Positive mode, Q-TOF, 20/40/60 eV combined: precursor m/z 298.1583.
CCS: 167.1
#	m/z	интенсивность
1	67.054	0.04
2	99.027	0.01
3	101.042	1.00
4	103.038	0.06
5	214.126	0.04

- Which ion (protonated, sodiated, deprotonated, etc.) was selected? [M+H]+
- Formula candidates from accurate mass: C14H23N3O2S (-0.3 ppm), C14H20F5N (-1.9 ppm), C15H24NO3P (+5.5 ppm), C12H28NO3PS (-5.8 ppm), C11H22ClF2N5 (-7.3 ppm); 21 CHNOPSFCl formulas within 10 ppm
- Formula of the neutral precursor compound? C14H23N3O2S
- Parent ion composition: C14H24N3O2S+
- Which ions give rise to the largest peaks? 214.126 C11H20NOS+; 101.042 C5H9S+; 67.054 C5H7+
- Compound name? N-[(3-methyl-1,2,4-oxadiazol-5-yl)(oxan-4-yl)methyl]thian-3-amine
- Compound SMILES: Cc1noc(C(NC2CCCSC2)C2CCOCC2)n1
